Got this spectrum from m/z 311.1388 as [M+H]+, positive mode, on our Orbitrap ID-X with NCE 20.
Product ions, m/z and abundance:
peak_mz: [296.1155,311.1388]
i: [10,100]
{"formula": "C18H18N2O3", "fragments": "296.1155 C17H16N2O3+", "smiles": "COc1ccc(-c2ccnc3c(OC)ccc(N)c23)cc1OC"}
